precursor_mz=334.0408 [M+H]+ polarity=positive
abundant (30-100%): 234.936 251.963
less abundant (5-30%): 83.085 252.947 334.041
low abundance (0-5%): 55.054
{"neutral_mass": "333.0338", "formula": "C11H16IN3O", "precursor_ion": "C11H17IN3O+", "smiles": "Cn1cc(I)c(C(=O)NC2CCCCC2)n1", "name": "N-cyclohexyl-4-iodo-1-methyl-1H-pyrazole-3-carboxamide", "instrument": "Orbitrap ID-X", "collision_energy": "30% (normalized)"}
